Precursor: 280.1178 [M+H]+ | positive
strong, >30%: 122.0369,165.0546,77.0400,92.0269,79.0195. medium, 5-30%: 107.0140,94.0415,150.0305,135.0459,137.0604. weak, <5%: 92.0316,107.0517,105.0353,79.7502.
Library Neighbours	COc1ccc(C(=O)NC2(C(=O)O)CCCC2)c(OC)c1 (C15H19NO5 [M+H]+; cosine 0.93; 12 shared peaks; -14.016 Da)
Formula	C14H17NO5
Name	1-(2,4-dimethoxybenzamido)cyclobutane-1-carboxylic acid
Smiles	C(=O)(O)C1(NC(=O)c2ccc(OC)cc2OC)CCC1
Instrument	Bruker timsTOF Pro 2
Collision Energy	60 eV
Ccs	161.4
